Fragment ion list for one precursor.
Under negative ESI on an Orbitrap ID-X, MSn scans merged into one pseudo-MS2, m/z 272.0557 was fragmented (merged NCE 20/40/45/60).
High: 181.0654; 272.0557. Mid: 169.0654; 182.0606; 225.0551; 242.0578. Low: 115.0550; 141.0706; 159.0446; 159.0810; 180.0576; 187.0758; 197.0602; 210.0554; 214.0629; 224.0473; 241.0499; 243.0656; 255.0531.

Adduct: [M-H]-
Neutral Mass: 273.0637
Precursor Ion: C14H10NO5-
Fragments: 242.0578 C14H10O4-, 225.0551 C14H9O3-, 181.0654 C13H9O-
Neutral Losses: NO (nitric oxide) to 242.0578
Formula: C14H11NO5
Rdbe: 10
Class: Benzenoids > Benzene and substituted derivatives > Benzophenones
Groups: ketone; phenol; nitro; benzene ring
Smiles: c1cc(C)ccc1C(=O)c1cc(O)c(O)c([N+](=O)[O-])c1
Name: Tolcapone
